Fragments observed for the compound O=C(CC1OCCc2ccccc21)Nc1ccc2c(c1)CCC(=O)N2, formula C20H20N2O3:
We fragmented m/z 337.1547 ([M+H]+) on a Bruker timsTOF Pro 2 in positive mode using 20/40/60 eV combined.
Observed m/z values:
```
(77.0391,5)
(79.0545,5)
(91.0549,5)
(103.0548,5)
(105.0706,18)
(115.0547,5)
(129.0707,3)
(133.0657,100)
(136.0513,13)
(163.0872,12)
(190.0612,5)
(337.1544,8)
```
